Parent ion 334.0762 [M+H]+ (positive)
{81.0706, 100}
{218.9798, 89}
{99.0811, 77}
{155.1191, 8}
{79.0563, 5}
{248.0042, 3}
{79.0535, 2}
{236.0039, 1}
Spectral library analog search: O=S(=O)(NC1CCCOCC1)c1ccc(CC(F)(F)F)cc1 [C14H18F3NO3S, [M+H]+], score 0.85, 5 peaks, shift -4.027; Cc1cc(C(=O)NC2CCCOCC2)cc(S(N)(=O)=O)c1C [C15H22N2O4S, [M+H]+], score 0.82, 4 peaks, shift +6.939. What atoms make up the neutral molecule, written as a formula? C13H19NO5S2. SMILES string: N(C1CCCOCC1)S(=O)(=O)c1ccccc1S(C)(=O)=O. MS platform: Bruker timsTOF Pro 2. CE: 20 eV. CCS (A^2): 166.3.
